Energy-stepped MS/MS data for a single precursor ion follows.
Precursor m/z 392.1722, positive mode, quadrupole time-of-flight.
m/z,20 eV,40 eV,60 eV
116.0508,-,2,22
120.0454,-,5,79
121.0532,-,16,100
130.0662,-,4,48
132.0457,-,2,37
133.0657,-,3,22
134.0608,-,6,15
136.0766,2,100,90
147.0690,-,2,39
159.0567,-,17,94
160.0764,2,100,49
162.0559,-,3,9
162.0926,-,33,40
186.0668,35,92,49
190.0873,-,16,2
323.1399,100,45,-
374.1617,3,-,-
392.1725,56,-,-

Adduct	[M+H]+
Fragments	323.1399 C19H19N2O3+, 190.0873 C11H12NO2+, 186.0668 C10H8N3O+, 162.0926 C10H12NO+, 160.0764 C10H10NO+, 159.0567 C9H7N2O+, 136.0766 C8H10NO+, 134.0608 C8H8NO+
Formula	C21H21N5O3
Smiles	COc1ccccc1N1CCC(NC(=O)c2ccccc2Cn2cncn2)C1=O
Name	N-[1-(2-methoxyphenyl)-2-oxopyrrolidin-3-yl]-2-[(1H-1,2,4-triazol-1-yl)methyl]benzamide
